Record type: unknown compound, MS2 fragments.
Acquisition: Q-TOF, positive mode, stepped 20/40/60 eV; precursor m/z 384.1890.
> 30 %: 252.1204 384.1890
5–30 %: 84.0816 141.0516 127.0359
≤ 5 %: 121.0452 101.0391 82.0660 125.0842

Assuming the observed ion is [M+H]+, M is 384.1890 - 1.0073 = 383.1817 Da.
Taking C22H23F2N3O from the 66 candidates at 10 ppm (+2.1 ppm error, RDBE 12).
Identify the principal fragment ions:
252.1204 C14H16F2NO+, loss of C8H8N2
141.0516 C8H7F2+, loss of C14H17N3O
127.0359 C7H5F2+, loss of C15H19N3O
121.0452 C8H6F+, loss of C14H18FN3O
84.0816 C5H10N+, loss of C17H14F2N2O
Proposed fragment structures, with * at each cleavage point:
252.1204 *CC1CCCN1C(=O)CCc1cc(F)ccc1F
141.0516 *CCc1cc(F)ccc1F
127.0359 *Cc1cc(F)ccc1F
84.0816 *CC1CCCN1*
The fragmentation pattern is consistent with Cc1nc2ccccc2n1CC1CCCN1C(=O)CCc1cc(F)ccc1F, formula C22H23F2N3O.
